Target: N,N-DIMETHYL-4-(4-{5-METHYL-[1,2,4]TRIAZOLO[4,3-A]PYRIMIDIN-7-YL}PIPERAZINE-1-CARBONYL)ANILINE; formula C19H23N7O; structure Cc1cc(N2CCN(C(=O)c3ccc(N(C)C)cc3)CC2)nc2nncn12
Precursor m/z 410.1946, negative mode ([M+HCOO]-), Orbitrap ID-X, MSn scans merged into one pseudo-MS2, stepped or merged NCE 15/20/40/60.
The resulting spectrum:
41.9984   10 = CNO-
44.9977   75
66.0097   5
106.0412   5
132.0568   6
147.0676   35 = C7H7N4-
148.0629   5 = C6H6N5-
163.0876   6 = C9H11N2O-
174.0785   100 = C8H8N5-
189.1032   6 = C11H13N2O-
200.0939   3 = C10H10N5-
364.1889   75 = C19H22N7O-
